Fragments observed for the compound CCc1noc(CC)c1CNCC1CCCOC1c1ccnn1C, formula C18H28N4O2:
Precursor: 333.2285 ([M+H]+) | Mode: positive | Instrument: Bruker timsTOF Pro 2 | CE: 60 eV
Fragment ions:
80.051 9 C5H6N+
82.066 35 C5H8N+
83.062 14 C4H7N2+
94.066 24 C6H8N+
95.062 34 C5H7N2+
106.048 7
108.080 9 C7H10N+
110.061 90 C6H8NO+
118.068 6
121.076 39 C7H9N2+
122.084 43 C7H10N2+
123.092 9 C7H11N2+
133.077 32 C8H9N2+
149.108 9 C9H13N2+
167.118 100 C9H15N2O+
179.119 6 C10H15N2O+
CCS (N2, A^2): 180.1
